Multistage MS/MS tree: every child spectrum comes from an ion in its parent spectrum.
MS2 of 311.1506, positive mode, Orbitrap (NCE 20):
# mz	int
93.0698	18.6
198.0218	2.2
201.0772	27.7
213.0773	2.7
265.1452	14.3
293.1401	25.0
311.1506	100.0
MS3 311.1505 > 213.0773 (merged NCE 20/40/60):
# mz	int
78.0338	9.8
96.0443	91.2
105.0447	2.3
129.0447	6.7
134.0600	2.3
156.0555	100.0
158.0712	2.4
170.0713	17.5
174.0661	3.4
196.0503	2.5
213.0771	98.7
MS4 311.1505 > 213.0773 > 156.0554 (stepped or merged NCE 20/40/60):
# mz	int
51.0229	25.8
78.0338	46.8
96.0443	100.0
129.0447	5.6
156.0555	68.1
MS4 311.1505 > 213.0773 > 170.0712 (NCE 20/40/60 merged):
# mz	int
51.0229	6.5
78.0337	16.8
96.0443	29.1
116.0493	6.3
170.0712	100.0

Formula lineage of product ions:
C17H19N4O2+ -(C6H10O)-> C11H9N4O+ -(C2H3NO)-> C9H6N3+
C17H19N4O2+ -(C6H10O)-> C11H9N4O+ -(CHNO)-> C10H8N3+
adduct: [M+H]+
formula: C17H18N4O2
smiles: O=C(c1ccnc(-c2ccccn2)n1)N1CCC2CCC(O)C21
